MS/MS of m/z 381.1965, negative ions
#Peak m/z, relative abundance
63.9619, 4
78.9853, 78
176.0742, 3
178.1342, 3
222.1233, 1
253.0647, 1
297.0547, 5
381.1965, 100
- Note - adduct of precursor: [M-H]-
- Which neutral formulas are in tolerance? C18H30N4O3S (-0.2 ppm), C18H36ClO4P (-0.5 ppm), C17H32ClFN2O4 (+0.8 ppm), C12H31N8O2PS (+2.5 ppm); 28 CHNOPSFCl formulas within 5 ppm
- Suggest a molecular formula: C18H30N4O3S
- Best-matching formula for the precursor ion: C18H29N4O3S-
- Major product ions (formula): 78.9853 CH3O2S-, 63.9619 O2S-
- Anyone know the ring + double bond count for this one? 6
- What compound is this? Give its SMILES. Cn1cc(NC(=O)N2CCCC(CS(C)(=O)=O)C2)c(C2CCCCC2)n1
- Which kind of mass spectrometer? Orbitrap ID-X
- Which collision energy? NCE 20%
